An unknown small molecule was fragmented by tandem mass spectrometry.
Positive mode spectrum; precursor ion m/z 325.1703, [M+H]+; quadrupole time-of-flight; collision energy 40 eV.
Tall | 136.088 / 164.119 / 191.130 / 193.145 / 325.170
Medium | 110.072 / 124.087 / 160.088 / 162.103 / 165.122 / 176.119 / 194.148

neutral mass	324.1620
precursor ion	C15H25N4O2S+
fragments	193.145 C10H17N4+, 164.119 C9H14N3+, 136.088 C7H10N3+
formula	C15H24N4O2S
rdbe	6
groups	sulfonamide, piperidine
name	1-cyclobutylmethanesulfonyl-3-{5H,6H,7H-pyrrolo[2,1-c][1,2,4]triazol-3-yl}piperidine
smiles	O=S(=O)(CC1CCC1)N1CCCC(c2nnc3n2CCC3)C1
